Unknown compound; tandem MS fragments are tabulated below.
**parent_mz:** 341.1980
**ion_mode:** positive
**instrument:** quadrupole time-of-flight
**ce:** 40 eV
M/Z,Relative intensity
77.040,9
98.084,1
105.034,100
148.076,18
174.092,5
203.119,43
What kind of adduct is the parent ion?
[M+H]+
For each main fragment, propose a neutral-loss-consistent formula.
203.119 C12H15N2O+; 148.076 C9H10NO+; 105.034 C7H5O+
Fragment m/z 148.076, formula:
C9H10NO+
Hallmark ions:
105.034 = benzoyl; 77.040 = phenyl
Elemental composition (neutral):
C19H24N4O2
Does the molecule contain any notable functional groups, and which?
amide; tertiary amine; benzene ring; piperazine
Structural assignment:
O=C(c1ccccc1)N1CCN(Cc2nc(C3CCCC3)no2)CC1
